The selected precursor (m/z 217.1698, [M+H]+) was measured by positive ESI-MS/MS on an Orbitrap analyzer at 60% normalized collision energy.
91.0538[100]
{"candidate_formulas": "C14H20N2 (-0.6 ppm)", "formula": "C14H20N2", "diagnostic_ions": "91.0538 = benzyl/tropylium", "smiles": "NC1CC2CCC(C1)N2Cc1ccccc1"}
